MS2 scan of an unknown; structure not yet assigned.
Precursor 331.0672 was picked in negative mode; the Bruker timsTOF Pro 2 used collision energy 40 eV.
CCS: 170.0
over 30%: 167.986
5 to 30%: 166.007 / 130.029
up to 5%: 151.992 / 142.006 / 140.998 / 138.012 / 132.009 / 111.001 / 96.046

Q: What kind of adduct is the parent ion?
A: [M-H]-
Q: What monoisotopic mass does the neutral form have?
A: 332.0739
Q: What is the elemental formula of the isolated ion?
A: C14H14ClF2N2O3-
Q: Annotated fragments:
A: 167.986 C7H3ClNO2-, 166.007 C8H5ClNO-, 142.006 C6H5ClNO-, 130.029 C8H4NO-
Q: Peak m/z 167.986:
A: C7H3ClNO2-
Q: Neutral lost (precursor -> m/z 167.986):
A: C7H11F2NO
Q: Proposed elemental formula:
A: C14H15ClF2N2O3
Q: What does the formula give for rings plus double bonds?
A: 7
Q: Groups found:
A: amide; lactam; benzene ring; aryl chloride
Q: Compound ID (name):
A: (2R)-N-[3-chloro-2-(2,2-difluoroethoxy)phenyl]-6-oxopiperidine-2-carboxamide
Q: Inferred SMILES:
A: O=C1CCCC(C(=O)Nc2cccc(Cl)c2OCC(F)F)N1
